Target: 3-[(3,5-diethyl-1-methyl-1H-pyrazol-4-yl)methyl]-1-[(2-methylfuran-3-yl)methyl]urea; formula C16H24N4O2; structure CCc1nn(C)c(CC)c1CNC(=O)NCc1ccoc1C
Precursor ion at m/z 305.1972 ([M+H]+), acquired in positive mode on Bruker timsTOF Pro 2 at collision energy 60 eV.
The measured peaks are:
123.093 100
151.124 66
135.092 44
136.100 40
121.077 37
137.108 33
139.124 28
111.093 24
109.077 17
83.061 16
95.050 13
95.063 11
194.130 9
80.051 7
94.066 7
108.069 7
82.067 6
96.082 5
81.059 4
70.066 3
